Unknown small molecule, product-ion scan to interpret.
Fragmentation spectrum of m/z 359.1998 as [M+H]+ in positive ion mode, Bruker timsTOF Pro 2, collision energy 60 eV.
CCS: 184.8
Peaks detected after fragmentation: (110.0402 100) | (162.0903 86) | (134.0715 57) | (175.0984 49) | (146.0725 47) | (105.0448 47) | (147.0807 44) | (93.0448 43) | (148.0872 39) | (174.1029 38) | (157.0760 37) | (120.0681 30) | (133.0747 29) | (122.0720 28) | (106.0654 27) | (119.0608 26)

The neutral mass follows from [M+H]+ as 359.1998 - 1.0073 = 358.1925 Da.
With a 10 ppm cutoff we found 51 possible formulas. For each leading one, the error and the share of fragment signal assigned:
C17H30N2O4S -0.3 ppm, 95%
C15H24F2N6O2 -1.0 ppm, 95%
C18H23FN6O +2.2 ppm, 100%
The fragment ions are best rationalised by C18H23FN6O (delta +2.2 ppm, RDBE 10).
Peak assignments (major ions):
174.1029 C10H12N3+, loss of C8H12FN3O
148.0872 C8H10N3+, loss of C10H14FN3O
134.0715 C7H8N3+, loss of C11H16FN3O
110.0402 C6H5FN+, loss of C12H19N5O
105.0448 C6H5N2+, loss of C12H19FN4O
Cleavage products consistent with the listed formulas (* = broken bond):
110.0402 *Cc1ncccc1F
The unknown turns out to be 4-[(3R)-3-{[(3-fluoropyridin-2-yl)methyl]amino}pyrrolidin-1-yl]-N,5,6-trimethylpyrimidine-2-carboxamide; its formula is C18H23FN6O and its SMILES is CNC(=O)c1nc(C)c(C)c(N2CCC(NCc3ncccc3F)C2)n1.
